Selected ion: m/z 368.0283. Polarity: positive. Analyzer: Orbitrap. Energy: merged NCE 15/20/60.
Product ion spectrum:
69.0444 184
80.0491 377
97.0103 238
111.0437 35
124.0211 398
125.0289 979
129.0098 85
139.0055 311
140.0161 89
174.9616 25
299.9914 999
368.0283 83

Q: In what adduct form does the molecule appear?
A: [M+H]+
Q: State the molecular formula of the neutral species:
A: C15H14ClN3O2S2
Q: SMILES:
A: C(NS(=O)(=O)c1ccccc1Cl)C(c1ccsc1)n1cccn1
